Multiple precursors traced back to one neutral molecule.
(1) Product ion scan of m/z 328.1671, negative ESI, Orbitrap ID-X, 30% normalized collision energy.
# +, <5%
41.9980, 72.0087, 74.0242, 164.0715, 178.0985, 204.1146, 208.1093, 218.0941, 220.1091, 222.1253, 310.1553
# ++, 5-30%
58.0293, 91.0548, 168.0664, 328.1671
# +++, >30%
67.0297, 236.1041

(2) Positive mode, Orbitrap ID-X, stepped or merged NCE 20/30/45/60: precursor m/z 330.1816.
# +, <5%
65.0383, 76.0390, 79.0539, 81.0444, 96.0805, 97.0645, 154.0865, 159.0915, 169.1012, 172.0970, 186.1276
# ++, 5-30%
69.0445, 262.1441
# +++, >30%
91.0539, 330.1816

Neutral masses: 329.1744 from 328.1671 as [M-H]-, 329.1743 from 330.1816 as [M+H]+.
FORMULA	C18H23N3O3
FRAGMENTS	from the [M+H]+ precursor, 262.1441 C15H20NO3+, 96.0805 C6H10N+, 91.0539 C7H7+, 69.0445 C3H5N2+, 65.0383 C5H5+
SMILES	O=C(COCc1ccccc1)NC1CC(Cn2ccnc2)CC1O
